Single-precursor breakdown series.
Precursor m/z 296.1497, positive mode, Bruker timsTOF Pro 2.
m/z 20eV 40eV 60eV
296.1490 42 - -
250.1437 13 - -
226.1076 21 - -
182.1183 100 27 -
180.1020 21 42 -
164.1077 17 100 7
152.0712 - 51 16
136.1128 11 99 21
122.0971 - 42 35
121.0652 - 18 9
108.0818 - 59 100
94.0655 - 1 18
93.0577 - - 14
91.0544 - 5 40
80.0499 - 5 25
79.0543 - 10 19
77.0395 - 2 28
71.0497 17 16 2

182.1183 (C10H16NO2+) is most intense at low collision energy but is overtaken by 108.0818 (C7H10N+) at high collision energy.
Which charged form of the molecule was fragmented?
[M+H-H2O]+
Can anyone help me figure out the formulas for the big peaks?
250.1437 C14H20NO3+; 226.1076 C11H16NO4+; 182.1183 C10H16NO2+; 180.1020 C10H14NO2+; 164.1077 C10H14NO+; 152.0712 C8H10NO2+; 136.1128 C9H14N+; 122.0971 C8H12N+
Suggest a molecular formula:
C15H23NO6
Which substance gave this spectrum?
1-{3-hydroxy-1-[(oxolan-3-yloxy)carbonyl]piperidin-3-yl}cyclobutane-1-carboxylic acid
Give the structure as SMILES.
O=C(OC1CCOC1)N1CCCC(O)(C2(C(=O)O)CCC2)C1
